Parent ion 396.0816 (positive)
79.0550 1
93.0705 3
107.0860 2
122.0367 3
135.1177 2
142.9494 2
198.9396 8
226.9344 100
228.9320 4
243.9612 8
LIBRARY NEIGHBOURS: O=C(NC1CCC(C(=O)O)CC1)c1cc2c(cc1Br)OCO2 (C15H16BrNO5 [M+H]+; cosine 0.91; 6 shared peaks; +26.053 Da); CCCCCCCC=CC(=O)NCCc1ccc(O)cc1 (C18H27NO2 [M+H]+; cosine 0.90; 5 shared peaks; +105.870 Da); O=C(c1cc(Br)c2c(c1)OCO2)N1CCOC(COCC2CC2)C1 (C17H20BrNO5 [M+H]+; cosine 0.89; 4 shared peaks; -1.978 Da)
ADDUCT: [M+H]+
FORMULA: C18H22BrNO4
SMILES: O=C(NCC1(C2CCCCO2)CCC1)c1cc2c(cc1Br)OCO2
INSTRUMENT: Bruker timsTOF Pro 2
COLLISION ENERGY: 40 eV
CCS: 179.4
